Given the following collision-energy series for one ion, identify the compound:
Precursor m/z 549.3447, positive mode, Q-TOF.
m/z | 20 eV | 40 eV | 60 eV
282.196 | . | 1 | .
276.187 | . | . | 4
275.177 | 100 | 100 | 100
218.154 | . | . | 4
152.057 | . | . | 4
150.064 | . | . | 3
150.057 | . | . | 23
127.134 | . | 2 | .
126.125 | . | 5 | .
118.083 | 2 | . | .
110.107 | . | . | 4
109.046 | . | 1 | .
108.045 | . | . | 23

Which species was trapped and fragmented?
[2M+H]+
Interpreted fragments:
275.177 C16H23N2O2+; 150.057 C8H8NO2+; 108.045 C6H6NO+
Composition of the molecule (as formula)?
C16H22N2O2
Which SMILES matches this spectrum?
O=C(CCc1ccc(=O)[nH]c1)N1CCCC(C2CC2)C1
